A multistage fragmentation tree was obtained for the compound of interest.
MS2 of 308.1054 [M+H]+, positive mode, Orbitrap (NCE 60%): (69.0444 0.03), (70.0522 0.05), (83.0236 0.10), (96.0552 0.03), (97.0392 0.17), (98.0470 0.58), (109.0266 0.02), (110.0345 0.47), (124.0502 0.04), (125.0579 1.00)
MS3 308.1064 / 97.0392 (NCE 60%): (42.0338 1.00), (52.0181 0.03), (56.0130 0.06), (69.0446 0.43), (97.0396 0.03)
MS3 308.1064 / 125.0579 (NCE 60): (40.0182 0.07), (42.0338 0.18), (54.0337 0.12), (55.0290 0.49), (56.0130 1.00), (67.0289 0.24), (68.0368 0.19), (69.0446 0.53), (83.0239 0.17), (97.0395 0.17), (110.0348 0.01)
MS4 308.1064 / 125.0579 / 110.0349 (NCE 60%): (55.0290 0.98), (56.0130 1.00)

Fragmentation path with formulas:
C14H18N3O3S+, minus C10H13NO2S gives C4H5N2O+
C14H18N3O3S+, minus C9H11O2S gives C5H7N3O+, minus CH3 gives C4H4N3O+
Formula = C14H17N3O3S
Smiles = COc1ncc(NS(=O)(=O)c2c(C)cc(C)cc2C)cn1
